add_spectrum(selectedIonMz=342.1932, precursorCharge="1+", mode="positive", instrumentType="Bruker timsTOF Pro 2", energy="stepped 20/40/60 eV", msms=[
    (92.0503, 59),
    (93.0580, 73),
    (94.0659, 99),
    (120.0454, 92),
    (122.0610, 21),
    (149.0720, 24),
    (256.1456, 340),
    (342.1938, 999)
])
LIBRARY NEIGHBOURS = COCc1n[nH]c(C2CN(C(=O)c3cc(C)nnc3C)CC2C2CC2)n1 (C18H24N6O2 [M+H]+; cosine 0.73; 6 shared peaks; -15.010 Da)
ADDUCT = [M+H]+
CANDIDATE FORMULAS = C10H25ClFN9O (+1.4 ppm), C18H23N5O2 (+2.2 ppm), C16H28N3O3P (-2.7 ppm), C15H27ClF3N3 (+4.0 ppm), C11H28FN7S2 (+8.1 ppm); 32 CHNOPSFCl formulas within 10 ppm
FORMULA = C18H23N5O2
FRAGMENTS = 120.0454 C7H6NO+; 94.0659 C6H8N+; 93.0580 C6H7N+; 92.0503 C6H6N+
SMILES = n1ccc(C(=O)N2CC(c3nc(COC)n[nH]3)C(C3CC3)C2)cc1C
